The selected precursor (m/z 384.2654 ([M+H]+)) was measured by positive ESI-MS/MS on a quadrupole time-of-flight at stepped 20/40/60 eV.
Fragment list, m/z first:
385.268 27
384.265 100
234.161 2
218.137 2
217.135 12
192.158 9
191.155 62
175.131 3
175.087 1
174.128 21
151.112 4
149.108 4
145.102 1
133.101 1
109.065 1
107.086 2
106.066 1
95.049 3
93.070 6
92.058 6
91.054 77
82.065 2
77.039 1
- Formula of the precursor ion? C23H34N3O2+
- Determine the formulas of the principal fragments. 217.135 C13H17N2O+, 191.155 C12H19N2+, 174.128 C12H16N+, 93.070 C7H9+, 91.054 C7H7+
- Fragment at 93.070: C7H9+
- Loss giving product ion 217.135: C10H17NO
- Composition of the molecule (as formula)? C23H33N3O2
- Number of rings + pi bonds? 9
- Proposed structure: CC1CC(NC(=O)NC23CC4CC(CC(O)(C4)C2)C3)CN1Cc1ccccc1
